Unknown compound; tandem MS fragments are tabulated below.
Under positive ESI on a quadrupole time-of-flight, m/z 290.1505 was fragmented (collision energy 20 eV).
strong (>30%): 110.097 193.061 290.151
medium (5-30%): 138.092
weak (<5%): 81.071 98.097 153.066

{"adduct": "[M+H]+", "neutral_mass": "289.1426", "precursor_ion": "C15H20N3O3+", "fragments": "193.061 C9H9N2O3+, 153.066 C7H9N2O2+, 138.092 C8H12NO+, 110.097 C7H12N+", "formula": "C15H19N3O3", "rdbe": "8", "groups": "ester, amide, methoxy, tertiary amine, pyridine, pyrrolidine", "smiles": "c1ccc(C(=O)OC)nc1NC(=O)CN1CC2CCC2C1"}
